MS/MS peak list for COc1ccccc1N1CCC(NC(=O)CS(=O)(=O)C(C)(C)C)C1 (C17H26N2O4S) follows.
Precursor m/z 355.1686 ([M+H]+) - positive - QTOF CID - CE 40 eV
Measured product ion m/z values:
Big peaks at m/z 176.107 [C11H14NO+] 235.144 [C13H19N2O2+].
Mid-size peaks at m/z 133.053 [C8H7NO+] 136.076 [C8H10NO+] 148.076 [C9H10NO+] 161.084 [C10H11NO+] 175.099 [C11H13NO+] 193.134 [C11H17N2O+].
